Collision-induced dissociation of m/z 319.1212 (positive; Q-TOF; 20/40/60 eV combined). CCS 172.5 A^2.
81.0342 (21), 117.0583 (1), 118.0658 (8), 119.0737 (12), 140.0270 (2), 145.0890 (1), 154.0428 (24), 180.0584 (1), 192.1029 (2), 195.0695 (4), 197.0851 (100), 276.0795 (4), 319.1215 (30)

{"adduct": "[M+H]+", "formula": "C17H19ClN2O2", "precursor_ion": "C17H20ClN2O2+", "fragments": "276.0795 C15H15ClNO2+, 197.0851 C10H14ClN2+, 195.0695 C10H12ClN2+, 154.0428 C8H9ClN+, 119.0737 C8H9N+, 118.0658 C8H8N+, 81.0342 C5H5O+", "smiles": "O=C(CCc1ccco1)N1CCN(c2ccc(Cl)cc2)CC1", "name": "1-[4-(4-chlorophenyl)piperazin-1-yl]-3-(furan-2-yl)propan-1-one"}
